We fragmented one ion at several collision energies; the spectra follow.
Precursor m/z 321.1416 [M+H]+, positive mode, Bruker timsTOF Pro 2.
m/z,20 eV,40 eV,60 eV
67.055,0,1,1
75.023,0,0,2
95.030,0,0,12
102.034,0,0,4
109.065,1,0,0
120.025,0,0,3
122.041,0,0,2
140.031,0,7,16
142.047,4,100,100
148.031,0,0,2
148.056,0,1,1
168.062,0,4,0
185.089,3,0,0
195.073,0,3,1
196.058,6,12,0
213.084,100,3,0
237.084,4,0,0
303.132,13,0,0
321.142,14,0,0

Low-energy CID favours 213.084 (C10H11F2N2O+), whereas high-energy CID favours 142.047 (C7H6F2N+).
{"fragments": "303.132 C17H17F2N2O+, 213.084 C10H11F2N2O+, 196.058 C10H8F2NO+, 142.047 C7H6F2N+, 140.031 C7H4F2N+, 95.030 C6H4F+", "formula": "C17H18F2N2O2", "smiles": "O=C(CC1C=CCC1)NC1CCN(c2c(F)cccc2F)C1=O"}
